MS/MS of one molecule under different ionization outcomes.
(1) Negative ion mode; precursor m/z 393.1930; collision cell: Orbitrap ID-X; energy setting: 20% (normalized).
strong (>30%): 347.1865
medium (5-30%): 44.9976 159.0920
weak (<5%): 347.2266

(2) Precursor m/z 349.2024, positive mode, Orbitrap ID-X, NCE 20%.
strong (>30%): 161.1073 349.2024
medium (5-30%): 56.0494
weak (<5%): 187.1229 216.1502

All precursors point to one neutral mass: 348.1948 from 393.1930 as [M+HCOO]-; 348.1951 from 349.2024 as [M+H]+.
What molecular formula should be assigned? C21H24N4O
Assigned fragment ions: from the [M+H]+ precursor, 161.1073 C10H13N2+; 56.0494 C3H6N+
Canonical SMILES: Cc1ccc(NC(=O)N2CC(n3c(C(C)C)nc4ccccc43)C2)cc1
